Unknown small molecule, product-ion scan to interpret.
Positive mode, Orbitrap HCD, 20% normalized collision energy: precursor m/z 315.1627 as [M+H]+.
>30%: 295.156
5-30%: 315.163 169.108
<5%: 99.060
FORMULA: C14H20F2N4O2
SMILES: O=C(C1CCC(F)(F)CC1)N1CCCC(c2nc(=O)[nH][nH]2)C1
